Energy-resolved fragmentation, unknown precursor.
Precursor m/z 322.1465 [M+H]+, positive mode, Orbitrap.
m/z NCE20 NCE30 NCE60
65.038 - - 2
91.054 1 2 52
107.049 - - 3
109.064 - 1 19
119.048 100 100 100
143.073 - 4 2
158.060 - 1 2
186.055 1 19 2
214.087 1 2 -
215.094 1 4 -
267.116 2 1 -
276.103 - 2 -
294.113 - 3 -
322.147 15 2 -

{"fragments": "119.048 C8H7O+; 91.054 C7H7+", "formula": "C17H23NO3S", "smiles": "Cc1ccccc1C(=O)N1CC(S(=O)(=O)C2CCCCC2)C1"}
